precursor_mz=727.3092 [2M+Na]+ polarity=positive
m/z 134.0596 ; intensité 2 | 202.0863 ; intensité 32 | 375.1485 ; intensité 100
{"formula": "C21H21FN2O2", "precursor_ion": "C42H42F2N4NaO4+", "fragments": "202.0863 C12H12NO2+", "groups": "amide; benzene ring; aryl fluoride", "name": "N-[2-(4-fluorophenyl)cyclopropyl]-2-(N-methylcyclopropaneamido)benzamide", "smiles": "CN(C(=O)C1CC1)c1ccccc1C(=O)NC1CC1c1ccc(F)cc1", "instrument": "Bruker timsTOF Pro 2", "collision_energy": "60 eV", "ccs": "259.1"}
